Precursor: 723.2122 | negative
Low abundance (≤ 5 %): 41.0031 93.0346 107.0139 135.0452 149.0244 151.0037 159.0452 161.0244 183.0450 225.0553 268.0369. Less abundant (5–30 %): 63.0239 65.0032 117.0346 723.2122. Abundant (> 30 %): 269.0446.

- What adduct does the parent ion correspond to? [M-H]-
- Top-ranked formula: C33H40O18
- What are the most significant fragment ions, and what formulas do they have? 269.0446 C15H9O5-; 268.0369 C15H8O5-; 117.0346 C8H5O-; 65.0032 C4HO-; 63.0239 C5H3-
- Molecule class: Flavonoid glycosides
- Classification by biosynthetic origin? Shikimates and Phenylpropanoids; Flavonoids; Flavones
- Key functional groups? phenol, alcohol, glycoside, benzene ring
- Name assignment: Ligustroflavone
- Propose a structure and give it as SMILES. CC1OC(OCC2OC(Oc3cc(O)c4c(=O)cc(-c5ccc(O)cc5)oc4c3)C(OC3OC(C)C(O)C(O)C3O)C(O)C2O)C(O)C(O)C1O
- Most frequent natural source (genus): Ligustrum
- Instrument: Orbitrap ID-X, MSn scans merged into one pseudo-MS2
- Collision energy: stepped or merged NCE 20/40/45/60
